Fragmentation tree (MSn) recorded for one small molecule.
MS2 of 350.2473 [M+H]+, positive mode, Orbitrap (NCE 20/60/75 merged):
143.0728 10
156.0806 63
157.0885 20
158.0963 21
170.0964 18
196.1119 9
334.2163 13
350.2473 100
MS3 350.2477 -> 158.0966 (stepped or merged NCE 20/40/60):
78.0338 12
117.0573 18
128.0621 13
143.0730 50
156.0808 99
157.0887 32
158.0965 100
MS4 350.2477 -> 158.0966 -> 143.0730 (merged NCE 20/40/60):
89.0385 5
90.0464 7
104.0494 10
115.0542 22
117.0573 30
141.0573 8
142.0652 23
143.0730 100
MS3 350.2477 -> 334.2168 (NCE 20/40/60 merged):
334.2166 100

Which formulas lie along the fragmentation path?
C24H32NO+ -(C13H20O)-> C11H12N+ -(CH3)-> C10H9N+
C24H32NO+ -(CH4)-> C23H28NO+
- Elemental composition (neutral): C24H31NO
- SMILES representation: CC12CCC(O)CC1=CCC1C2CCC2(C)C(c3cccnc3)=CCC12
- Compound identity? Abiraterone
